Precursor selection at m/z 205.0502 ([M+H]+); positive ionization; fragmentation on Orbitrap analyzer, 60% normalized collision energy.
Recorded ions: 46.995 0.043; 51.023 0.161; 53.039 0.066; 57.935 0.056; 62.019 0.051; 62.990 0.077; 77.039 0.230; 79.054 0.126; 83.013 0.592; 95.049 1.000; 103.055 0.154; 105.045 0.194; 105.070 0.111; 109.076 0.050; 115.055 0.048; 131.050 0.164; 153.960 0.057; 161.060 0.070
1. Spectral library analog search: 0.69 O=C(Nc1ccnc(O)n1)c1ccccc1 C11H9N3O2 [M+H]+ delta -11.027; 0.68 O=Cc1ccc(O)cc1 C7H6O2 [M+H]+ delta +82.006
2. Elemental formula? C11H8O4
3. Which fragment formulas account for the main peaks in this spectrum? 161.060 C10H9O2+; 131.050 C9H7O+; 115.055 C9H7+; 103.055 C8H7+; 77.039 C6H5+
4. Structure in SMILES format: Cc1c(C(=O)O)oc2ccccc2c1=O
